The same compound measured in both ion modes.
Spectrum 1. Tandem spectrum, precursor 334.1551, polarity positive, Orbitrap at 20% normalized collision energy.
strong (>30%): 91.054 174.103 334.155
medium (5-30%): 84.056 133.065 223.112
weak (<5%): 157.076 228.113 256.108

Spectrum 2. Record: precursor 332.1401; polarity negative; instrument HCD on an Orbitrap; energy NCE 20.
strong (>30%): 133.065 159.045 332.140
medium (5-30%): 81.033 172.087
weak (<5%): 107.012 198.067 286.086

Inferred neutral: 333.1478 from 334.1551 as [M+H]+; 333.1474 from 332.1401 as [M-H]-
Q: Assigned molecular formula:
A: C20H19N3O2
Q: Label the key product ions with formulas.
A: from the [M+H]+ precursor, 174.103 C10H12N3+; 133.065 C9H9O+; 91.054 C7H7+; 84.056 C3H6N3+
Q: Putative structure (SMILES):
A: O=C(Nc1cnn(Cc2ccccc2)c1)C1CCOc2ccccc21
